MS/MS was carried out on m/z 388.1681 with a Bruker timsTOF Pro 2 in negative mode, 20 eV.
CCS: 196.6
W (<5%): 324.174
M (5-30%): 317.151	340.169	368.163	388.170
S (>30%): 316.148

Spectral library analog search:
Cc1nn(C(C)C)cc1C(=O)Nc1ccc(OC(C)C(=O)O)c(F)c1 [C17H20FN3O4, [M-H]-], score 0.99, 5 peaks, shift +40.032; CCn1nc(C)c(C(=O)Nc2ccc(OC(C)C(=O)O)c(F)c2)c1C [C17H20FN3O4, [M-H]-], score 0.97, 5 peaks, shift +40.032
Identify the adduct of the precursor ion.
[M-H]-
Formula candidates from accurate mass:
C20H24FN3O4 (+0.8 ppm), C16H31F3NO2PS (-2.9 ppm), C15H27N5O5S (+5.4 ppm), C20H24F5NO (-6.2 ppm), C18H32NO4PS (-9.2 ppm); 94 CHNOPSFCl formulas within 10 ppm
Molecular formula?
C20H24FN3O4
Annotate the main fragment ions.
368.163 C20H22N3O4-, 316.148 C17H19FN3O2-
Give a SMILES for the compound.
CC(Oc1ccc(NC(=O)c2cn(C)nc2C2CCCCC2)cc1F)C(=O)O
